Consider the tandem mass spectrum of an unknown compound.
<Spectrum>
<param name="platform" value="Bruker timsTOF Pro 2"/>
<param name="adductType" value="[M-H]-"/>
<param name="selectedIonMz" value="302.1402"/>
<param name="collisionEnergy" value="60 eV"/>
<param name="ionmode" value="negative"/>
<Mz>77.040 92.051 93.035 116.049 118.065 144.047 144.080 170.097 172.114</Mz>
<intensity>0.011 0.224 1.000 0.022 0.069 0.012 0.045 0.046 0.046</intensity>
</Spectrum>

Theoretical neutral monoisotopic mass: 303.1471. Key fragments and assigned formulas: 118.065 C8H8N-; 93.035 C6H5O-; 92.051 C6H6N-. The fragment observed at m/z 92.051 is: C6H6N-. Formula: C17H21NO4. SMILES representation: O=C(O)C1CCC(NC(=O)C2(Oc3ccccc3)CC2)CC1. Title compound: 4-(1-phenoxycyclopropaneamido)cyclohexane-1-carboxylic acid.
